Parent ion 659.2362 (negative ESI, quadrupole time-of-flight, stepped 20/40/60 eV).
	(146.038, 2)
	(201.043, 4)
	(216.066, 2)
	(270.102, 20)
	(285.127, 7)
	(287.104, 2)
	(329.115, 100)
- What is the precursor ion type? [2M-H]-
- Determine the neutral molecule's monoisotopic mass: 330.1216
- Which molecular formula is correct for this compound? C17H18N2O5
- Which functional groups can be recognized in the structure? carboxylic acid, amide, methoxy, benzene ring, pyrrolidine
- Which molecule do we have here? 1-[2-(4-methoxyphenyl)-5-methyl-1,3-oxazole-4-carbonyl]pyrrolidine-2-carboxylic acid
- Which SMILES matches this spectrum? c1(C)oc(-c2ccc(OC)cc2)nc1C(=O)N1CCCC1C(=O)O
